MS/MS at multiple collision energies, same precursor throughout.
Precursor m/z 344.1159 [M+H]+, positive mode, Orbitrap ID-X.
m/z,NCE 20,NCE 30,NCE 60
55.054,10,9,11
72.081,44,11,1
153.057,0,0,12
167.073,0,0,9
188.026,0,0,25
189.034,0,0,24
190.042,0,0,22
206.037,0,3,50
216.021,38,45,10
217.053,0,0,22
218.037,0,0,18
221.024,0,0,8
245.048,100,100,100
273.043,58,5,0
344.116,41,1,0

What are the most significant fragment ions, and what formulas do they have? 273.043 C14H10ClN2O2+; 245.048 C13H10ClN2O+; 218.037 C12H9ClNO+; 217.053 C12H10ClN2+; 216.021 C12H7ClNO+; 190.042 C11H9ClN+; 188.026 C11H7ClN+; 153.057 C11H7N+. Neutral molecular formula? C18H18ClN3O2. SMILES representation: O=C(CNC(=O)c1cncc(-c2ccc(Cl)cc2)c1)NCC1CC1. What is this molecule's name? 2-{[5-(4-chlorophenyl)pyridin-3-yl]formamido}-N-(cyclopropylmethyl)acetamide.
